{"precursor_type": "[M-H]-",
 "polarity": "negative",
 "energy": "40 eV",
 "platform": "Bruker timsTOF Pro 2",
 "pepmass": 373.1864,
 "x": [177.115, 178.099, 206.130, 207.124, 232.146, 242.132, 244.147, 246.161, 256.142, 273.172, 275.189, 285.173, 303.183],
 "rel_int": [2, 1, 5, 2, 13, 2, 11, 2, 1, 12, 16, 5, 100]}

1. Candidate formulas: C17H25F3N4O2 (+1.9 ppm), C19H26N4O4 (-4.6 ppm), C17H31N2O5P (-9.0 ppm); 67 CHNOPSFCl formulas within 10 ppm
2. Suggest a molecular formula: C17H25F3N4O2
3. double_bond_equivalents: 6
4. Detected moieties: amide; alcohol; tertiary amine; piperidine; pyrazole; trifluoromethyl
5. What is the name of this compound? N-{3-[1-(3,3,3-trifluoro-2-hydroxypropyl)piperidin-3-yl]-1H-pyrazol-4-yl}cyclopentanecarboxamide
6. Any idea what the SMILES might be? C1CCC(C(=O)Nc2c[nH]nc2C2CCCN(CC(O)C(F)(F)F)C2)C1
